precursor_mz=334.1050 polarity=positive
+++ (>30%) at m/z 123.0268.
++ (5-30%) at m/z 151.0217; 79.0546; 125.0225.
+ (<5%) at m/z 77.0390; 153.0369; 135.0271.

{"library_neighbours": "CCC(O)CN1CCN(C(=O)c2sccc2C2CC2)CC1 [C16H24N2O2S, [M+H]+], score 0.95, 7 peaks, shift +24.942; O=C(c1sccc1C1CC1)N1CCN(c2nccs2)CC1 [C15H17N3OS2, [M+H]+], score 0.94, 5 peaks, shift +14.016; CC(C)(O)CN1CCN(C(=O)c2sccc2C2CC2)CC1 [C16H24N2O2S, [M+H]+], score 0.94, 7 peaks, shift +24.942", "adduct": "[M+H]+", "formula": "C16H19N3OS2", "rdbe": "9", "groups": "amide, piperazine, thiophene, thiazole", "smiles": "Cc1csc(N2CCN(C(=O)c3sccc3C3CC3)CC2)n1", "instrument": "Bruker timsTOF Pro 2", "collision_energy": "40 eV", "ccs": "175.1"}
